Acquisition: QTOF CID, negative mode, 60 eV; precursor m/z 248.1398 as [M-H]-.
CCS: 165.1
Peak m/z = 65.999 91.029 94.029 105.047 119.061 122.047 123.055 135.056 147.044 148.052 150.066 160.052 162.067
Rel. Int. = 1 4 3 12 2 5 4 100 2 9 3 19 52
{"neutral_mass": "249.1477", "precursor_ion": "C13H18N3O2-", "fragments": "162.067 C8H8N3O-; 160.052 C8H6N3O-; 148.052 C7H6N3O-; 135.056 C7H7N2O-; 105.047 C6H5N2-", "formula": "C13H19N3O2", "rdbe": "6", "groups": "phenol, alcohol, tertiary amine, pyrimidine", "smiles": "Cc1nc(O)c2c(n1)CN(CC(O)C1CCC1)C2"}
